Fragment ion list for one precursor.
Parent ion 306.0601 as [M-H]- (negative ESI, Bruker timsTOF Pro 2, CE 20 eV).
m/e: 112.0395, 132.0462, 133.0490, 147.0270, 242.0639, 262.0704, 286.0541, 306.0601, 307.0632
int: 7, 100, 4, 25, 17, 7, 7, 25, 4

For [M-H]- the neutral molecule weighs 306.0601 + 1.0073 = 307.0674.
formula_candidates=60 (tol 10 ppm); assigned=C15H14FNO3S; error=-1.5 ppm; rdbe=9
Explaining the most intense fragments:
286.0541 C15H12NO3S-, loss of hydrogen fluoride (FH)
262.0704 C14H13FNOS-, loss of carbon dioxide (CO2)
242.0639 C14H12NOS-, loss of CHFO2
147.0270 C9H7S-, loss of C6H6FNO3
132.0462 C5H7FNO2-, loss of C10H6OS
Substructure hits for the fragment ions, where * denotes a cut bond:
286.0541 *C1(C(=O)O)CCN(C(=O)Cc2csc3ccccc23)C1
262.0704 *C1(F)CCN(C(=O)Cc2csc3ccccc23)C1
242.0639 *C1(*)CCN(C(=O)Cc2csc3ccccc23)C1
147.0270 *Cc1csc2ccccc12
This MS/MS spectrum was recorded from O=C(Cc1csc2ccccc12)N1CCC(F)(C(=O)O)C1, which has the formula C15H14FNO3S.
